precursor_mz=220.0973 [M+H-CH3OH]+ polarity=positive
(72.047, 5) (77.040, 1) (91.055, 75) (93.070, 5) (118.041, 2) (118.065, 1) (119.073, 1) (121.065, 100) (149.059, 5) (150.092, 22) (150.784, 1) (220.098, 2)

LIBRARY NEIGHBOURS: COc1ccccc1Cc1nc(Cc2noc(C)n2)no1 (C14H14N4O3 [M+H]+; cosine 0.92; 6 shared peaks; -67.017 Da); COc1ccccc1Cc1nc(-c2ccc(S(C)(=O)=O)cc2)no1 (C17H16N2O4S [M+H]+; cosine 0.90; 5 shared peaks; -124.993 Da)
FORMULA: C13H17NO4
DIAGNOSTIC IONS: 91.055 = benzyl/tropylium
SMILES: COC(=O)CCNC(=O)Cc1ccccc1OC
INSTRUMENT: Bruker timsTOF Pro 2
COLLISION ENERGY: 20/40/60 eV combined
CCS: 147.0
